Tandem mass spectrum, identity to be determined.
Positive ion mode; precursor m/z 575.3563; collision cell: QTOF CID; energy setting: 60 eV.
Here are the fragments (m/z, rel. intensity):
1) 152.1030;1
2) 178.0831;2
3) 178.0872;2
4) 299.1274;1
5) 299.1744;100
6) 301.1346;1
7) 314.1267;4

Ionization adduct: [2M+Na]+. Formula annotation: C16H24N2O2. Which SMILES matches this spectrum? CC(C)OC1CC(NC(=O)c2cc3c([nH]2)CCCC3)C1.
